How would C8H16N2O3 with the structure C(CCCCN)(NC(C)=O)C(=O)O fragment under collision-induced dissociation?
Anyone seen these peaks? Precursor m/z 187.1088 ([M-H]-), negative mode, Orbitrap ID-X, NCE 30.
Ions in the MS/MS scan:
Minor (0-5%) | 97.0764 [C5H9N2-]
Intermediate (5-30%) | 143.1181 [C7H15N2O-] 58.0292 [C2H4NO-] 187.1078 [C8H15N2O3-]
Dominant (30-100%) | 145.0974 [C6H13N2O2-]
